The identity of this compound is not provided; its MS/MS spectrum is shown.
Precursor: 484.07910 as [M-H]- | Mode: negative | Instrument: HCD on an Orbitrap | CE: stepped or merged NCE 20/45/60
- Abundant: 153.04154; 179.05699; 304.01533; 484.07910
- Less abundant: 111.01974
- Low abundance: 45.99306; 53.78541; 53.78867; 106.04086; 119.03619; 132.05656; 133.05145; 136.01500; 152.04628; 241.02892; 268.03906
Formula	C20H17Cl2N9O2
Class	Diazines / Pyrimidines and pyrimidine derivatives
Smiles	Nc1nc(NCCNc2ncc(-n3ccnc3)c(-c3ccc(Cl)cc3Cl)n2)ccc1[N+](=O)[O-]
